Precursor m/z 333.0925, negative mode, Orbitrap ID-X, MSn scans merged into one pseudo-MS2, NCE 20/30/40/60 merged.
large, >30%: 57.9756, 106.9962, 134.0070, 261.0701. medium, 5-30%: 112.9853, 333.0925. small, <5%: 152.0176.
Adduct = [M-H]-
Formula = C16H18N2O4S
Rdbe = 9
Groups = carboxylic acid, amide, benzene ring, thiazole
Smiles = O=C(O)CCN(C(=O)c1cccc2scnc12)C1CCOCC1
